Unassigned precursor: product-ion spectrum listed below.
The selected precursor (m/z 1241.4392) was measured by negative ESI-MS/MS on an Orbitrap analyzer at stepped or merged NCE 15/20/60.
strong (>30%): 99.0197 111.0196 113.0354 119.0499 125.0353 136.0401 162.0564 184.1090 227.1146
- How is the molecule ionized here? [M+HCOO]-
- Formula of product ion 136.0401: C7H6NO2-
- Identify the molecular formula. C56H68N12O14S2
- Unsaturation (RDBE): 29
- Which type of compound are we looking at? Carboxylic acids and derivatives / Amino acids, peptides, and analogues
- SMILES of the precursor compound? CC(=O)NC(Cc1ccc([N+](=O)[O-])cc1)C(=O)NC1CSSCC(C(=O)NC(Cc2ccc(O)cc2)C(N)=O)NC(=O)C(C(C)O)NC(=O)C(CCCCN)NC(=O)C(Cc2c[nH]c3ccccc23)NC(=O)C(Cc2ccc(O)cc2)NC1=O
